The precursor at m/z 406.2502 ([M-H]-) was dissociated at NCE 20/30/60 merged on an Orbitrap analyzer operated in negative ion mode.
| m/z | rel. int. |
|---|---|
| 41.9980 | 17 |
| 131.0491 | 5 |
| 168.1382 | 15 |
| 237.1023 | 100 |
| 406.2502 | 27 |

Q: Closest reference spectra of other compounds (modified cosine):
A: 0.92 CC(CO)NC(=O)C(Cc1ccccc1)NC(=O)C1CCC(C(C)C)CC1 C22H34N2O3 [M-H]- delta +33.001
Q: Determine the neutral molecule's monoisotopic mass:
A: 407.2573
Q: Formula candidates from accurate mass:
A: C17H35ClFN7O (-0.2 ppm), C25H33N3O2 (+0.5 ppm), C18H33N9S (-1.2 ppm), C15H31F2N9O2 (+1.5 ppm), C18H30FN9O (+4.3 ppm); 18 CHNOPSFCl formulas within 5 ppm
Q: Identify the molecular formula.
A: C25H33N3O2
Q: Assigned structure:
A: CC(C)C1CCC(C(=O)NC(Cc2ccccc2)C(=O)NCc2cccnc2)CC1
